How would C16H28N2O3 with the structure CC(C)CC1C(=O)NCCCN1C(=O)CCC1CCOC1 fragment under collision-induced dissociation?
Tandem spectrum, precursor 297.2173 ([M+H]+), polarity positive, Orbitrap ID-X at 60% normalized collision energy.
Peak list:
# Ion m/z, Height, Ion
44.0493, 52, C2H6N+
55.0540, 11, C4H7+
79.0539, 11, C6H7+
81.0695, 39, C6H9+
83.0488, 100, C5H7O+
86.0597, 13, C4H8NO+
96.0804, 9, C6H10N+
109.0644, 15, C7H9O+
110.0961, 35, C7H12N+
118.0522, 9, 
126.1273, 12, C8H16N+
127.0750, 8, C7H11O2+
128.1066, 43, C7H14NO+
138.0911, 12, C8H12NO+
156.1015, 63, C8H14NO2+
184.1330, 35, C10H18NO2+
